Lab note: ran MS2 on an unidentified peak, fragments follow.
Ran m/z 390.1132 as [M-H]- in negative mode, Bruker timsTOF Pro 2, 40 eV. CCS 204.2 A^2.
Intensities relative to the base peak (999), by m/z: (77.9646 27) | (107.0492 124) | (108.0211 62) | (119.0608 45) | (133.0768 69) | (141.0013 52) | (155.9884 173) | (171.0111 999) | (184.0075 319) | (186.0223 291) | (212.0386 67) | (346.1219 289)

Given [M-H]-, one obtains M = 390.1132 + 1.0073 = 391.1205 Da.
Mass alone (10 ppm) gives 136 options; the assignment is C18H21N3O5S, error +0.7 ppm, RDBE 10.
Fragment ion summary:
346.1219 C17H20N3O3S-, loss of carbon dioxide (CO2)
212.0386 C9H10NO3S-, loss of C9H10N2O2
186.0223 C7H8NO3S-, loss of C11H12N2O2
184.0075 C7H6NO3S-, loss of C11H14N2O2
171.0111 C7H7O3S-, loss of C11H13N3O2
141.0013 C6H5O2S-, loss of C12H15N3O3
133.0768 C8H9N2-, loss of C10H11NO5S
119.0608 C7H7N2-, loss of C11H13NO5S
107.0492 C7H7O-, loss of C11H13N3O4S
Annotation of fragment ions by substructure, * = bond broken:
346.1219 *c1cccnc1CN1CCN(S(=O)(=O)c2ccc(OC)cc2)CC1
186.0223 *N(*)S(=O)(=O)c1ccc(OC)cc1
184.0075 *N(*)S(=O)(=O)c1ccc(OC)cc1
171.0111 *S(=O)(=O)c1ccc(OC)cc1
Our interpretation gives 2-{[4-(4-methoxybenzenesulfonyl)piperazin-1-yl]methyl}pyridine-3-carboxylic acid (C18H21N3O5S): COc1ccc(S(=O)(=O)N2CCN(Cc3ncccc3C(=O)O)CC2)cc1
